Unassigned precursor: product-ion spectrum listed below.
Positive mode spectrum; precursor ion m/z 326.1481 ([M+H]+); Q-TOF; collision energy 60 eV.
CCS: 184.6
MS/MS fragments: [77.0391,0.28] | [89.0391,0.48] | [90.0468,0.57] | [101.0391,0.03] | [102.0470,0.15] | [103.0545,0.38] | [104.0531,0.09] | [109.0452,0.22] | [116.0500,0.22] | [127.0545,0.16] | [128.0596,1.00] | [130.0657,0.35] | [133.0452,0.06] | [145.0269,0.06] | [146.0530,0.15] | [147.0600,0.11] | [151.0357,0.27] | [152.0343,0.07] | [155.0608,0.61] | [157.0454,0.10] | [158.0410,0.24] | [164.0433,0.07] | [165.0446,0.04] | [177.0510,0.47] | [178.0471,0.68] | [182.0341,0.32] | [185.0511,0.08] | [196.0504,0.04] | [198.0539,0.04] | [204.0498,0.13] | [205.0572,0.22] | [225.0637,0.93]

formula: C16H18F3N3O
smiles: FC(F)(F)c1ccn(-c2ccc(CNC3CCOCC3)cc2)n1
